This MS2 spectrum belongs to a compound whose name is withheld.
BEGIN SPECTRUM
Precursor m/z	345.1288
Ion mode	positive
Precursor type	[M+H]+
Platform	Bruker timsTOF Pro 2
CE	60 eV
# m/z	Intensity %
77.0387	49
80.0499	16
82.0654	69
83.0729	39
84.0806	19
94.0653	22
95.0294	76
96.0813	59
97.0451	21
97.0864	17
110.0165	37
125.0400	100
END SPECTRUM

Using [M+H]+, the arithmetic 345.1288 - 1.0073 gives 344.1215 Da for M.
Candidates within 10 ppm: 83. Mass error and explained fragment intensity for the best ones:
C10H16F4N6O3 -1.4 ppm, 93%
C13H15F3N6O2 +1.9 ppm, 93%
C15H21FN2O4S +2.7 ppm, 93%
Same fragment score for C15H21FN2O4S and C10H16F4N6O3; reported formula C15H21FN2O4S (error +2.7 ppm, RDBE 6).
Fragments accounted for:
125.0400 C7H6FO+, loss of C8H16N2O3S
96.0813 C6H10N+, loss of C9H12FNO4S
95.0294 C6H4F+, loss of C9H18N2O4S
82.0654 C5H8N+, loss of C10H14FNO4S
77.0387 C6H5+, loss of C9H17FN2O4S; phenyl
Suggested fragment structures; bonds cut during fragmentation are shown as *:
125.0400 *c1ccc(F)c(OC)c1
96.0813 *C1CCN(C)CC1*
95.0294 *c1ccc(F)c(*)c1
Taken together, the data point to 4-(4-fluoro-3-methoxybenzenesulfonyl)-6-methyl-octahydro-2H-pyrido[4,3-b][1,4]oxazine (C15H21FN2O4S; COc1cc(S(=O)(=O)N2CCOC3CCN(C)CC32)ccc1F).
